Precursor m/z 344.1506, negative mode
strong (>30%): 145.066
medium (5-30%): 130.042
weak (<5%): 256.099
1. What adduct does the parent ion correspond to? [M-H]-
2. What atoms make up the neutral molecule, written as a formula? C19H23NO5
3. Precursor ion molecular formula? C19H22NO5-
4. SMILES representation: CCc1ccc2occ(C(=O)NCC3CC(C(=O)OC)CC3O)c2c1
5. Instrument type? Bruker timsTOF Pro 2
6. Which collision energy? 40 eV
7. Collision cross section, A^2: 202.4
